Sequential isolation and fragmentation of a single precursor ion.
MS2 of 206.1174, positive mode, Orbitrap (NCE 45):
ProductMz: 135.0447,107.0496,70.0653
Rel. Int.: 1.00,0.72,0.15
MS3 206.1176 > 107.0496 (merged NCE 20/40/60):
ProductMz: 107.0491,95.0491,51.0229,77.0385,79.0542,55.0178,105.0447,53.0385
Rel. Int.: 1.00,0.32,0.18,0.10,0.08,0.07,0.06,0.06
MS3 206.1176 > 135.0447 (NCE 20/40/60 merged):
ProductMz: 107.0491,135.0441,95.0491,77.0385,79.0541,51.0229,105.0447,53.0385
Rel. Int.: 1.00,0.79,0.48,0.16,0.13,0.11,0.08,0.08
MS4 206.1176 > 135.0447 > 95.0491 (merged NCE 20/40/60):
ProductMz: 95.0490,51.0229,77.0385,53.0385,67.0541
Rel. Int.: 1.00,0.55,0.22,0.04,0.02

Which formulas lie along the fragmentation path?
C12H16NO2+ -(C5H9NO)-> C7H7O+
C12H16NO2+ -(C4H9N)-> C8H7O2+ -(C2O)-> C6H7O+
- The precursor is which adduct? [M+H]+
- Neutral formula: C12H15NO2
- Elucidated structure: O=C(O)c1ccc(CN2CCCC2)cc1
